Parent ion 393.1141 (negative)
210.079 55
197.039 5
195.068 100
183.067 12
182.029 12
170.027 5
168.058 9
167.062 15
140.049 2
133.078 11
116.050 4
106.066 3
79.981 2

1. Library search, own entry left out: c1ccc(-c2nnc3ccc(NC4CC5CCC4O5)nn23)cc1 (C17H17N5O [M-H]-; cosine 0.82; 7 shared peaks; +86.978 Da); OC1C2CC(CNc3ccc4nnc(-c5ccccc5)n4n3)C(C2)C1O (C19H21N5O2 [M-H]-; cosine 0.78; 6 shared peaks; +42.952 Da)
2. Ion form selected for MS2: [M-H]-
3. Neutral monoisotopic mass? 394.1212
4. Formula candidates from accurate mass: C19H18N6O2S (+0.5 ppm), C14H13F3N10O (-3.1 ppm), C17H24ClFO7 (+4.9 ppm); 174 CHNOPSFCl formulas within 10 ppm
5. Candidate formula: C19H18N6O2S
6. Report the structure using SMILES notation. n1nc(-c2ccccc2)n2nc(NCc3ccc(S(N)(=O)=O)cc3C)ccc12
7. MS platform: Bruker timsTOF Pro 2
8. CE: 40 eV
9. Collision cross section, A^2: 190.7
